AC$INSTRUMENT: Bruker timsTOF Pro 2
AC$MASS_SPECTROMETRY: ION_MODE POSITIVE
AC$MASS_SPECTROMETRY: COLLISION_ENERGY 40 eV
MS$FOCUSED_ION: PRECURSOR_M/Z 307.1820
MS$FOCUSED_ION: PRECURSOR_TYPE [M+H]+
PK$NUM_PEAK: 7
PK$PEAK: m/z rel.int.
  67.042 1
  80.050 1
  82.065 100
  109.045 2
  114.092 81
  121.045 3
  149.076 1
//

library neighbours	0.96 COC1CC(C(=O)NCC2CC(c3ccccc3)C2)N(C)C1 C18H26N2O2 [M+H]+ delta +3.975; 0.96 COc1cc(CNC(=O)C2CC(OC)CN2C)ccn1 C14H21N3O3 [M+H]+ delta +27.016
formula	C17H23FN2O2
diagnostic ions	109.045 = fluorobenzyl
smiles	COC1CC(C(=O)NCC2(c3ccc(F)cc3)CC2)N(C)C1
name	(2S,4S)-N-{[1-(4-fluorophenyl)cyclopropyl]methyl}-4-methoxy-1-methylpyrrolidine-2-carboxamide
